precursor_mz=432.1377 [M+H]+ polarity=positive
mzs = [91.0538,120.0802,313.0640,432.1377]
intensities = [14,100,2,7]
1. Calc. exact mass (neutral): 431.1304
2. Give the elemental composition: C24H21N3O3S
3. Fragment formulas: 120.0802 C8H10N+; 91.0538 C7H7+
4. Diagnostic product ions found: 91.0538 = benzyl/tropylium
5. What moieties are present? amide, tertiary amine, nitrile, benzene ring, thiophene
6. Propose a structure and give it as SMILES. N#Cc1c(NC(=O)C2COc3ccccc3O2)sc2c1CCN(Cc1ccccc1)C2
7. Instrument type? Orbitrap ID-X
8. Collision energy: NCE 20%
